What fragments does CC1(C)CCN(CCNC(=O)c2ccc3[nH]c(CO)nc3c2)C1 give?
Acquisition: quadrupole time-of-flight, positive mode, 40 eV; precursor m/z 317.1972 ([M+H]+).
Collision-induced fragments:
200.083 (100), 218.093 (100), 157.040 (60), 175.051 (50), 126.128 (6), 188.083 (6), 145.041 (3), 129.045 (3)
Ion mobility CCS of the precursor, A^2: 183.5
